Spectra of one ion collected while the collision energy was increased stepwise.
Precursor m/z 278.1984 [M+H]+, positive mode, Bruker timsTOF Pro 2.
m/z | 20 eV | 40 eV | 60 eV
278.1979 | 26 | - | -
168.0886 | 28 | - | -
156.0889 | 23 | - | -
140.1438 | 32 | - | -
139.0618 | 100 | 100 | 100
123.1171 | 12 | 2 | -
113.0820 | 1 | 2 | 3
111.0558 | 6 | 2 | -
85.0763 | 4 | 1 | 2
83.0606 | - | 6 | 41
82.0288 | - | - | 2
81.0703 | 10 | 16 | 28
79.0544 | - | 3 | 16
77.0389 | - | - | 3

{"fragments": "168.0886 C6H10N5O+; 156.0889 C5H10N5O+; 140.1438 C9H18N+; 139.0618 C5H7N4O+; 123.1171 C9H15+; 83.0606 C4H7N2+; 81.0703 C6H9+; 79.0544 C6H7+", "formula": "C14H23N5O", "smiles": "O=C(Nc1nnn(C)c1C)NC1CC1C1CCCCC1"}
